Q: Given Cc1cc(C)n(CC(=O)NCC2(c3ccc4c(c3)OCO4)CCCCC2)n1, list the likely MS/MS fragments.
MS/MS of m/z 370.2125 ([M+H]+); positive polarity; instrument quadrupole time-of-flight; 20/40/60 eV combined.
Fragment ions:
mass	rel. int.	ion
135.045	1.00	C8H7O2+
370.214	0.89	C21H28N3O3+
109.076	0.35	C6H9N2+
154.098	0.19	C7H12N3O+
77.039	0.07	C6H5+
95.086	0.06	C7H11+
248.176	0.05	C14H22N3O+
79.054	0.04	C6H7+
105.034	0.03	C7H5O+
97.076	0.02	C5H9N2+
CCS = 189.9
